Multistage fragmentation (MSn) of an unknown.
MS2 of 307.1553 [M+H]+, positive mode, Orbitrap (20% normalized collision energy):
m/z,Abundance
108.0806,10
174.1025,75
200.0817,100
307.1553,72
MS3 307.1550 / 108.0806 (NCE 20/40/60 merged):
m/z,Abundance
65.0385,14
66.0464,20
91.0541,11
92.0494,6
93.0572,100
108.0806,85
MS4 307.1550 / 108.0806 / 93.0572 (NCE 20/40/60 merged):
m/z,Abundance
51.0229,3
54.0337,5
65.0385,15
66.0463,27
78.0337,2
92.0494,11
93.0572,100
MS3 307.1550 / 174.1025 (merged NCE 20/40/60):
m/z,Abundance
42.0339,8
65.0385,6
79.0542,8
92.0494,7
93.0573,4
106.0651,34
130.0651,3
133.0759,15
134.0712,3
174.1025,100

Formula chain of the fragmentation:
C18H19N4O+, minus C11H9N3O gives C7H10N+, minus CH3 gives C6H7N+
C18H19N4O+, minus C8H7NO gives C10H12N3+
{"formula": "C18H18N4O", "smiles": "Cc1ccc(NC(=O)Nc2cc(C)nn2-c2ccccc2)cc1"}
